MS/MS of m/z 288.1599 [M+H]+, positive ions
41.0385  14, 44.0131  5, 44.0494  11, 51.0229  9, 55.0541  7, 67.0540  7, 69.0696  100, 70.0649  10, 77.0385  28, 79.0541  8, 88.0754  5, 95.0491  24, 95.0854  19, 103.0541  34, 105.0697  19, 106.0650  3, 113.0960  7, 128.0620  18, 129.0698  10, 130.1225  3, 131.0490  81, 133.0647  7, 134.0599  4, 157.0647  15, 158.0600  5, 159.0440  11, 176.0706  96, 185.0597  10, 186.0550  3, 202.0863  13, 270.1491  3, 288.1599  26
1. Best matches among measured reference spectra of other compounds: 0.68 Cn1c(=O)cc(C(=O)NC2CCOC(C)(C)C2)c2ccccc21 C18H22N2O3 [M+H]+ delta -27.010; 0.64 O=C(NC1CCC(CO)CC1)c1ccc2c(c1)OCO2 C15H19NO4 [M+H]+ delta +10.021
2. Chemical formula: C17H21NO3
3. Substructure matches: amide, benzene ring, furan
4. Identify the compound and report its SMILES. CC1CC(NC(=O)Cc2coc3ccccc23)CC(C)O1
5. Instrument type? Orbitrap ID-X, MSn scans merged into one pseudo-MS2
6. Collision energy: stepped or merged NCE 20/30/40/60
